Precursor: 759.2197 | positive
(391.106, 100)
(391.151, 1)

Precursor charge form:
[2M+Na]+
Formula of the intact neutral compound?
C23H16N2O3
Precursor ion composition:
C46H32N4NaO6+
Which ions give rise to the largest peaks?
391.106 C23H16N2NaO3+
Instrument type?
Bruker timsTOF Pro 2
Collision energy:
40 eV
Collision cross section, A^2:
258.3
